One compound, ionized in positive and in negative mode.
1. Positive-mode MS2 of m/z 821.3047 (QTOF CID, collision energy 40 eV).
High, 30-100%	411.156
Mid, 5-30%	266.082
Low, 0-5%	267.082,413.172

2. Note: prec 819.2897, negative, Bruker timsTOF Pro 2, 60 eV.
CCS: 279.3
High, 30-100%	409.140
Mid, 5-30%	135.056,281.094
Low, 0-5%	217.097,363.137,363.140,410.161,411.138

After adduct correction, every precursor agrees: 410.1487 from 821.3047 as [2M+H]+; 410.1485 from 819.2897 as [2M-H]-.
- Formula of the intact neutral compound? C22H22N2O6
- Key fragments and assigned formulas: from the [2M+H]+ precursor, 411.156 C22H23N2O6+; 266.082 C16H12NO3+
- Putative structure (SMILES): O=C(Nc1cccc(C(=O)N2CCC(O)(C(=O)O)CC2)c1)C1Cc2ccccc2O1
